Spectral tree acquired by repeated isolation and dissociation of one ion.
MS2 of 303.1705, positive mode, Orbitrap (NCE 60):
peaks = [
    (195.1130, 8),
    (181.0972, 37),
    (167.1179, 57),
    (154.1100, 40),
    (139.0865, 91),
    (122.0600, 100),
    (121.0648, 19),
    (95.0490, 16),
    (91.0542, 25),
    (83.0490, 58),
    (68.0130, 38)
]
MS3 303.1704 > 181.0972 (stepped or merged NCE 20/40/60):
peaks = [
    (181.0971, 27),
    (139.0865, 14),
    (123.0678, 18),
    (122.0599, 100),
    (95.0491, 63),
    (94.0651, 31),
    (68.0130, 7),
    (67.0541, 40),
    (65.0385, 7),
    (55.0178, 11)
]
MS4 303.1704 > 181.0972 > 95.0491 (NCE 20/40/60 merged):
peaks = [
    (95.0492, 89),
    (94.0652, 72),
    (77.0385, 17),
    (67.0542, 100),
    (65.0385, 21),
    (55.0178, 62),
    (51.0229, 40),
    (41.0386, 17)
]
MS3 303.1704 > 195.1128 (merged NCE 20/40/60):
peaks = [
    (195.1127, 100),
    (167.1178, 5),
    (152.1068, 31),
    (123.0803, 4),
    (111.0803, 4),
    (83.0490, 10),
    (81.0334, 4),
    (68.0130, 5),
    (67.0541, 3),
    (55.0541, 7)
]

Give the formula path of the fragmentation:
C17H23N2O3+ -(C8H10O)-> C9H13N2O2+ -(C3H6N2O)-> C6H7O+
C17H23N2O3+ -(C7H8O)-> C10H15N2O2+
{"adduct": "[M+H]+", "formula": "C17H22N2O3", "smiles": "Cc1ccccc1OCC(=O)NN=C1CC(=O)CC(C)(C)C1"}
